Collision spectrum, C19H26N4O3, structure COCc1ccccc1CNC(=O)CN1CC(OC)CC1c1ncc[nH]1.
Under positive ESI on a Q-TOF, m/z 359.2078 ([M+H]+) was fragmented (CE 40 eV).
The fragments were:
W [0-5%] | 146.097 [C10H12N+],148.088 [C8H10N3+],155.084,165.071,168.081,169.089,180.114 [C9H14N3O+],259.145 [C15H19N2O2+]
M [5-30%] | 80.050 [C5H6N+],105.071 [C8H9+],114.092 [C6H12NO+],170.097,180.082,227.119 [C14H15N2O+],291.171 [C16H23N2O3+]
S [30-100%] | 182.097
